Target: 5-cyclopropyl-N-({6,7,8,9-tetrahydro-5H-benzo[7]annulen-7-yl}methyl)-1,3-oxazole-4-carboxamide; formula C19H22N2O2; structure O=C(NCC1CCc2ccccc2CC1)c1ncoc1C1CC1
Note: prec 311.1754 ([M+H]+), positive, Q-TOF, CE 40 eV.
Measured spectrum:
**Dominant (> 30 %)** 117.0707 [C9H9+]; 136.0404 [C7H6NO2+]; 108.0452 [C6H6NO+]
**Intermediate (5–30 %)** 131.0865 [C10H11+]; 80.0502 [C5H6N+]; 115.0552 [C9H7+]; 91.0548 [C7H7+]; 105.0709 [C8H9+]
Ion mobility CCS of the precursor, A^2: 175.1
